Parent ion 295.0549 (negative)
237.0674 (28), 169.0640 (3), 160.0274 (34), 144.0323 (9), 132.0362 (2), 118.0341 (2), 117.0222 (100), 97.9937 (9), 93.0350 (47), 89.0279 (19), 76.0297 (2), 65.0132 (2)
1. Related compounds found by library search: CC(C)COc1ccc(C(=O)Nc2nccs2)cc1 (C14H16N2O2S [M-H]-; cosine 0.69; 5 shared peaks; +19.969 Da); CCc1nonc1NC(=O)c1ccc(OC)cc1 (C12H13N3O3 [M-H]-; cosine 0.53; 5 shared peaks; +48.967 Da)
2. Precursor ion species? [M-H]-
3. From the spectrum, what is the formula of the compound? C16H12N2O2S
4. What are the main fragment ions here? 117.0222 C7H3NO-; 93.0350 C6H5O-; 89.0279 C6H3N-
5. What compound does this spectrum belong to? 4-phenoxy-N-(1,3-thiazol-2-yl)benzamide
6. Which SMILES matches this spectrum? O=C(Nc1nccs1)c1ccc(Oc2ccccc2)cc1
7. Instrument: Bruker timsTOF Pro 2
8. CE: 60 eV
9. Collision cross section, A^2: 173.8
